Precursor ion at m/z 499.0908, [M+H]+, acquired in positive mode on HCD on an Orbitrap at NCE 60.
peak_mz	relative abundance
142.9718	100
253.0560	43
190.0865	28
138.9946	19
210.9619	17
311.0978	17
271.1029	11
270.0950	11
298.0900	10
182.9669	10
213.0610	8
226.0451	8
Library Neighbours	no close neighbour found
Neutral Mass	498.0839
Formula	C25H23ClN2O3S2
Fragments	298.0900 C17H16NO2S+, 270.0950 C16H16NOS+, 210.9619 C9H4ClO2S+, 182.9669 C8H4ClOS+, 142.9718 C6H4ClS+
Smiles	O=C1CC(c2ccc(N3CCOCC3)cc2)(c2ccsc2)NC(=O)C1Sc1ccccc1Cl
